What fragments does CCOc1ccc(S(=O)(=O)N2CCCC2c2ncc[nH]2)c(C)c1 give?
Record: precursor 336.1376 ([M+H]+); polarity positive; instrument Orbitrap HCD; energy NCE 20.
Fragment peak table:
30-100%	336.1378 [C16H22N3O3S+]
5-30%	199.0420 [C9H11O3S+]	268.1004 [C13H18NO3S+]	267.0795	205.1462	69.0443 [C3H5N2+]
0-5%	200.0484 [C7H10N3O2S+]	163.0991	132.0806	112.0211	109.0518	107.0599 [C6H7N2+]	151.0988	243.0807
